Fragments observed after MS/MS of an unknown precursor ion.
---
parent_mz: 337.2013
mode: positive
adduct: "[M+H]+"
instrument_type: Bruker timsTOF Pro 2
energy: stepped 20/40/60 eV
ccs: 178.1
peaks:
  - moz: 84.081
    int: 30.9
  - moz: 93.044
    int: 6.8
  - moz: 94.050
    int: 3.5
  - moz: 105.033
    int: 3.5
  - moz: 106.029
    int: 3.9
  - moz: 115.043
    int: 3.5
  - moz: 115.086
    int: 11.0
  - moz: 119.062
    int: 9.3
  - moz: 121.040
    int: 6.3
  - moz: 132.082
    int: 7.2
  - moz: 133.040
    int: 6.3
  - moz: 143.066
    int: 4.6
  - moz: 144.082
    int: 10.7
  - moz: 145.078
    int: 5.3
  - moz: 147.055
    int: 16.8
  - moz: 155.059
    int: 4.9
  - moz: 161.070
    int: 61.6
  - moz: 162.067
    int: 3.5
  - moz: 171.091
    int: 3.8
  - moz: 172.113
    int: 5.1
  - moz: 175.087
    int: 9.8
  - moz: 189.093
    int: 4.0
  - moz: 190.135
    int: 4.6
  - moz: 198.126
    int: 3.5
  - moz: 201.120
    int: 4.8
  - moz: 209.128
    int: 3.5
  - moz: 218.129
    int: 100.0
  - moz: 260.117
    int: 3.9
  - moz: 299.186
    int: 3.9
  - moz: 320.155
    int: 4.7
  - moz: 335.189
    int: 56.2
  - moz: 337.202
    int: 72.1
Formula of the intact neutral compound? C20H24N4O. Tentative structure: CCN1CCN(c2ncccc2C(=O)N2CCc3ccccc32)CC1.
